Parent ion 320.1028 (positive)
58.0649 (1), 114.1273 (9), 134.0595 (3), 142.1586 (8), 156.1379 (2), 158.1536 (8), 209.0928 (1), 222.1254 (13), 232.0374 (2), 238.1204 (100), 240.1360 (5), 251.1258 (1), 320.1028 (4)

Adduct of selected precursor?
[M+H]+
Exact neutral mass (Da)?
319.0950
State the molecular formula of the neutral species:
C9H23NO7P2
Assigned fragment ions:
238.1204 C9H21NO4P+, 222.1254 C9H21NO3P+, 158.1536 C9H20NO+, 142.1586 C9H20N+, 114.1273 C7H16N+
Determine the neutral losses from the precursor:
H3O4P (phosphoric acid) to 222.1254
Substructure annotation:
alcohol, tertiary amine
Structure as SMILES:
CCCCCN(C)CCC(O)(P(=O)(O)O)P(=O)(O)O
Name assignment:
Ibandronic Acid
Instrument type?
Orbitrap ID-X
CE:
NCE 20
